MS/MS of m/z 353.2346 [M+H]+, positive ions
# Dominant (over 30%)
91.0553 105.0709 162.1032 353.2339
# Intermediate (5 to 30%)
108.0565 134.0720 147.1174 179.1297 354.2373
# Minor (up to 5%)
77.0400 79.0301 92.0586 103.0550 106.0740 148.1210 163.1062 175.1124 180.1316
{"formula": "C21H28N4O", "diagnostic_ions": "91.0553 = benzyl/tropylium", "smiles": "CC(C)C(Cc1ccccc1)C(=O)NC1CCN(c2ncccn2)CC1", "instrument": "Bruker timsTOF Pro 2", "collision_energy": "stepped 20/40/60 eV", "ccs": "179.6"}
